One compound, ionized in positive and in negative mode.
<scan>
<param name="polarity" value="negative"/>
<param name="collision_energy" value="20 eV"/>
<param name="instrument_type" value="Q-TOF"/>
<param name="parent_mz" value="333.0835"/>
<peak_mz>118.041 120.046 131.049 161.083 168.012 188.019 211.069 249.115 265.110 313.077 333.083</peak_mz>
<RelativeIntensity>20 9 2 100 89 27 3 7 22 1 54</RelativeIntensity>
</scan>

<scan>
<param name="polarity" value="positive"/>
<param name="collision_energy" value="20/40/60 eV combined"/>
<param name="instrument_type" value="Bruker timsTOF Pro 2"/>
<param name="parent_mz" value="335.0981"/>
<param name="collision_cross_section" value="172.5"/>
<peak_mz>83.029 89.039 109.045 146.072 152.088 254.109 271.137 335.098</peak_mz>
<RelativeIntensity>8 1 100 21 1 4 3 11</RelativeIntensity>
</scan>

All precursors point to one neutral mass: 334.0908 from 333.0835 as [M-H]-, 334.0908 from 335.0981 as [M+H]+.
1. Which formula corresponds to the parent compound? C15H15FN4O2S
2. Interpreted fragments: from the [M+H]+ precursor, 109.045 C7H6F+
3. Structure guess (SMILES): C(#N)c1cccnc1NCCNS(=O)(=O)Cc1ccccc1F
